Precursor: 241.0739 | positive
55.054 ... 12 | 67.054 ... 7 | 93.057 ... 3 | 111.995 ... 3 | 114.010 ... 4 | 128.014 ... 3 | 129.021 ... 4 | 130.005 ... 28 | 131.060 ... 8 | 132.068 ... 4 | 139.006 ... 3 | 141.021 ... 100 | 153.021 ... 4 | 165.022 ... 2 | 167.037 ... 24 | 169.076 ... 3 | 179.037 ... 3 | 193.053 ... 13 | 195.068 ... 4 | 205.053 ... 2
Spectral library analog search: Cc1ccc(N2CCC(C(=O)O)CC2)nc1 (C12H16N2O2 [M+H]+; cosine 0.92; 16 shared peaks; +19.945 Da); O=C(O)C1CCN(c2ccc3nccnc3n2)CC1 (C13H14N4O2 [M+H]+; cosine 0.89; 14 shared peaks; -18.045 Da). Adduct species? [M+H]+. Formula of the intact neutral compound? C11H13ClN2O2. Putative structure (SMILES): O=C(O)C1CCN(c2ccc(Cl)cn2)CC1. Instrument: Orbitrap ID-X. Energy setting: NCE 60%.
